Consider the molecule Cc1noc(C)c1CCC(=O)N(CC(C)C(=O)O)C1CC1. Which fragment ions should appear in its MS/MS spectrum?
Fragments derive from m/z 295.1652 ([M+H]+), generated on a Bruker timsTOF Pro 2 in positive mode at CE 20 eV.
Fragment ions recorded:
above 30% of base peak: [126.0918 [C7H12NO+] 144.1019 [C7H14NO2+] 277.1558 [C15H21N2O3+]]
5-30%: [70.0657 [C4H8N+] 110.0601 [C6H8NO+] 152.0713 [C8H10NO2+] 170.0823 [C8H12NO3+] 221.1304 [C12H17N2O2+] 295.1657 [C15H23N2O4+]]
below 5%: [98.0991 191.1157]
